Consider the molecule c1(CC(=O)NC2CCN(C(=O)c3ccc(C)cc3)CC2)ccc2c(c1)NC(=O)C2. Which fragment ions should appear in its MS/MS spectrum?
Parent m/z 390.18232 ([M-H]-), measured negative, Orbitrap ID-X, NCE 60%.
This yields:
118.06582 13
144.04492 7
145.05278 10
146.06062 100
